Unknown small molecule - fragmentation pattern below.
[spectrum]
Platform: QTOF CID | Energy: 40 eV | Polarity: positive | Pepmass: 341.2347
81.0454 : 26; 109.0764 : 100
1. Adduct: [M+H]+
2. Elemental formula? C20H28N4O
3. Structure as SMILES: CCn1cc(CN2CCCN(C(=O)CCc3ccccc3)CC2)cn1
